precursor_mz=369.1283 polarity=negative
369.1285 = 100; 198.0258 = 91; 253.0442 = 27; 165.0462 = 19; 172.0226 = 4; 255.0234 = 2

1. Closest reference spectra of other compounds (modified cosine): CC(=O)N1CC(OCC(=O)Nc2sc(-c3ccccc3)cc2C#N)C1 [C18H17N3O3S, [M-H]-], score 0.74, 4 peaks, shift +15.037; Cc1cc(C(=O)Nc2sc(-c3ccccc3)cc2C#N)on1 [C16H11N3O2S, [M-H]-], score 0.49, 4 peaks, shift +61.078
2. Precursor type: [M-H]-
3. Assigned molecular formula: C20H22N2O3S
4. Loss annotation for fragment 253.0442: C6H12O2
5. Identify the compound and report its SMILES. CC(OCC1CCCCO1)C(=O)Nc1sc(-c2ccccc2)cc1C#N
6. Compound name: N-(3-cyano-5-phenylthiophen-2-yl)-2-[(oxan-2-yl)methoxy]propanamide
7. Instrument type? Bruker timsTOF Pro 2
8. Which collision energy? 40 eV
9. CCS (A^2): 194.6
